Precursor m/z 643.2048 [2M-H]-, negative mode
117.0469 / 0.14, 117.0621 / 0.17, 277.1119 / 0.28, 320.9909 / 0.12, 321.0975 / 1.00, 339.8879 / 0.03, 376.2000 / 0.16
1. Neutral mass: 322.1066
2. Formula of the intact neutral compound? C17H14N4O3
3. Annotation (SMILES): OC(=O)Cc1cccc(NC(=O)c2ncn(-c3ccccc3)n2)c1
4. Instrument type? Bruker timsTOF Pro 2
5. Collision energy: stepped 20/40/60 eV
6. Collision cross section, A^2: 227.5
